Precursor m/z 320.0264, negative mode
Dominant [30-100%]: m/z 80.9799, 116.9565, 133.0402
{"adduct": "[M-H]-", "formula": "C14H12ClN3O2S", "fragments": "133.0402 C7H5N2O-, 116.9565 C4H2ClS-, 80.9799 C4HS-", "smiles": "O=C(NCCn1cc(-c2ccoc2)cn1)c1ccc(Cl)s1", "instrument": "Orbitrap ID-X", "collision_energy": "NCE 60"}
